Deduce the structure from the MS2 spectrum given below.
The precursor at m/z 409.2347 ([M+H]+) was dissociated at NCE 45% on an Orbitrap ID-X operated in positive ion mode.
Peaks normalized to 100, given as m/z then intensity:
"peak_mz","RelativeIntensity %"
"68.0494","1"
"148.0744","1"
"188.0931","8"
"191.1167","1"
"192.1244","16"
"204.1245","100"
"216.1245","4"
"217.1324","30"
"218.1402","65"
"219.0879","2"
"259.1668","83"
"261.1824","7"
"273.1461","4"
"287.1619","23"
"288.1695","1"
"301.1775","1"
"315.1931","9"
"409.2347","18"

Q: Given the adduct [M+H]+, what is the neutral mass? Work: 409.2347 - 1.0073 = 408.2274 Da.
formula_candidates=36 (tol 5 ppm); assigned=C22H28N6O2; error=+0.1 ppm; rdbe=12
Going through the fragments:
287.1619 C14H19N6O+, loss of C8H10O
259.1668 C13H19N6+, loss of C9H10O2
218.1402 C11H16N5+, loss of C11H13NO2
204.1245 C10H14N5+, loss of C12H15NO2
192.1244 C9H14N5+, loss of C13H15NO2
Likely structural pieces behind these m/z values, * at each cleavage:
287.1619 *C(=O)N1CCN(c2cc(CCC)n3c(C)nnc3n2)CC1
259.1668 *N1CCN(c2cc(CCC)n3c(C)nnc3n2)CC1
192.1244 *N(*)c1cc(CCC)n2c(C)nnc2n1
The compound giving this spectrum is 1-(4-{3-METHYL-5-PROPYL-[1,2,4]TRIAZOLO[4,3-A]PYRIMIDIN-7-YL}PIPERAZIN-1-YL)-2-PHENOXYPROPAN-1-ONE, C22H28N6O2, SMILES CCCc1cc(N2CCN(C(=O)C(C)Oc3ccccc3)CC2)nc2nnc(C)n12.
